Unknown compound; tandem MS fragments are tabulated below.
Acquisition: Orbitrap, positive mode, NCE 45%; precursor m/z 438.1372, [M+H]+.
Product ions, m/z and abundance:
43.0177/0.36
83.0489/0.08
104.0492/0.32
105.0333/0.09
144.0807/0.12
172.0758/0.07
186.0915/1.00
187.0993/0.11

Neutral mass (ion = [M+H]+): 438.1372 - 1.0073 = 437.1299 Da.
Formula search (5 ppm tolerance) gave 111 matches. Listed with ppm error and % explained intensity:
C22H17F2N5O3 -0.1 ppm, 100%
C24H23NO5S +0.5 ppm, 100%
C16H19N7O8 +0.9 ppm, 100%
Tie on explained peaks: C24H23NO5S vs C16H19N7O8. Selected C24H23NO5S at +0.5 ppm, RDBE 14.
Assign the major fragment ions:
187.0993 C12H13NO+, loss of C12H11O4S
186.0915 C12H12NO+, loss of C12H12O4S
172.0758 C11H10NO+, loss of C13H14O4S
144.0807 C10H10N+, loss of C14H14O5S
43.0177 C2H3O+, loss of C22H21NO4S
Annotation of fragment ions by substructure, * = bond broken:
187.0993 *CCc1nc(-c2ccccc2)oc1C
186.0915 *CCc1nc(-c2ccccc2)oc1C
172.0758 *Cc1nc(-c2ccccc2)oc1C
Everything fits Aleglitazar, C24H23NO5S, SMILES COC(Cc1ccc(OCCc2nc(-c3ccccc3)oc2C)c2ccsc12)C(=O)O.
